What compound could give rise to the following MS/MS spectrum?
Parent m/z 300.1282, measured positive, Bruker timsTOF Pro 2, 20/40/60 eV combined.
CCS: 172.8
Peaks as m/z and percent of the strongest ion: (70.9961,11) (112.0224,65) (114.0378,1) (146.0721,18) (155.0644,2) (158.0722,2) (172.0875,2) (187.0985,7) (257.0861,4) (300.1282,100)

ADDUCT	[M+H]+
FORMULA	C15H17N5S
GROUPS	tertiary amine; aniline nitrogen; nitrile; pyridine; piperazine; thiazole
SMILES	Cc1nc(CN2CCN(c3ncccc3C#N)CC2)cs1
